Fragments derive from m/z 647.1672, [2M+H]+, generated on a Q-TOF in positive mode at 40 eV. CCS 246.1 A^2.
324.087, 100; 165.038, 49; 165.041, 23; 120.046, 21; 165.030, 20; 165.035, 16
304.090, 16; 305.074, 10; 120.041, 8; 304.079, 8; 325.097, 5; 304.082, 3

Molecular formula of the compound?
C16H15F2NO2S
Which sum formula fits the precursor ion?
C32H31F4N2O4S2+
Identify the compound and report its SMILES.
O=C(Nc1ccccc1OC(F)F)c1cc2c(s1)CCCC2
